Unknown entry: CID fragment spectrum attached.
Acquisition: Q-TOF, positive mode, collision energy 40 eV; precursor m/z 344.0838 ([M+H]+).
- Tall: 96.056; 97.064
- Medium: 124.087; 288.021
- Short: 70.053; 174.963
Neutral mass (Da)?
343.0757
Main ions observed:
288.021 C10H11ClN3O3S+, 124.087 C6H10N3+, 96.056 C4H6N3+
Assigned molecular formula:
C14H18ClN3O3S
Q: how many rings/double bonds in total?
7
What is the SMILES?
CCC(C)n1ncc(NS(=O)(=O)c2ccc(Cl)c(O)c2)c1C
Identify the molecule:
N-[1-(butan-2-yl)-5-methyl-1H-pyrazol-4-yl]-4-chloro-3-hydroxybenzene-1-sulfonamide
